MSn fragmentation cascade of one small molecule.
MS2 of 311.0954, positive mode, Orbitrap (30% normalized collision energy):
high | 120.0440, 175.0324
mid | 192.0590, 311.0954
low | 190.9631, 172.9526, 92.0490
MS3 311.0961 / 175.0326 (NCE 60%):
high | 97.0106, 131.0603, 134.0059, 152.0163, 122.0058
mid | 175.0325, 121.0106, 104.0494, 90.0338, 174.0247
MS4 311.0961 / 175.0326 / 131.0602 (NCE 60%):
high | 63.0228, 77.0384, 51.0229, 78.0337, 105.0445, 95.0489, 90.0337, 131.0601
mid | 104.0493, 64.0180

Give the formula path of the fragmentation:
C16H15N4OS+, minus C7H8N2O gives C9H7N2S+, minus CS gives C8H7N2+
PRECURSOR_TYPE: [M+H]+
Q: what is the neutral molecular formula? C16H14N4OS
Which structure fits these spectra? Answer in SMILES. O=C(Cc1cccnc1)NCc1nccnc1-c1ccsc1
